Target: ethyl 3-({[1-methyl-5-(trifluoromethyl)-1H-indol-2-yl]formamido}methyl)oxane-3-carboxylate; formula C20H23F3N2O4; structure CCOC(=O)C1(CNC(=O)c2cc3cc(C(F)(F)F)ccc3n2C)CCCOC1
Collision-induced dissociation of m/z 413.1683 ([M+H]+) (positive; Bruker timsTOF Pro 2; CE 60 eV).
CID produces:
79.054:4[C6H7+] 97.065:15[C6H9O+] 157.026:75 198.053:17[C10H7F3N+] 212.069:11 226.048:100[C11H7F3NO+]
